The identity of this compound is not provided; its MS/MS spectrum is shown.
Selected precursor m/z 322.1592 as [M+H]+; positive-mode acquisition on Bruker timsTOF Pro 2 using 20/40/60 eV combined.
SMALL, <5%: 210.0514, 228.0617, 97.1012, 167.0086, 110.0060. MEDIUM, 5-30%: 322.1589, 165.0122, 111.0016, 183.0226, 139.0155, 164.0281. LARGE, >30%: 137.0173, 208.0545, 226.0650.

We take [M+H]+, so the intact neutral weighs 322.1592 - 1.0073 = 321.1519 Da.
Got 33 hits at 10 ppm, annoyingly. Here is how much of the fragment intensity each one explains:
C16H23N3O2S +2.6 ppm, 96%
C15H25ClFNO3 +3.8 ppm, 94%
C14H25FNO4P +4.4 ppm, 59%
C11H24ClN7S +5.2 ppm, 61%
C13H21F2N3O4 +6.0 ppm, 53%
C16H23N3O2S accounts for the largest share of fragment intensity and is selected (+2.6 ppm, RDBE 7).
Explained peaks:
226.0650 C9H12N3O2S+, loss of C7H12
208.0545 C9H10N3OS+, loss of C7H14O
165.0122 C7H5N2OS+, loss of C9H19NO
164.0281 C7H6N3S+, loss of C9H18O2
137.0173 C6H5N2S+, loss of C10H19NO2
97.1012 C7H13+, loss of C9H11N3O2S
Proposed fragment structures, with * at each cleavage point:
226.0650 *OCCNC(=O)Cc1cn2ccsc2n1
208.0545 *CCNC(=O)Cc1cn2ccsc2n1
165.0122 *C(=O)Cc1cn2ccsc2n1
137.0173 *Cc1cn2ccsc2n1
We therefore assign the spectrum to CC1CCCCC1OCCNC(=O)Cc1cn2ccsc2n1, a compound of formula C16H23N3O2S.
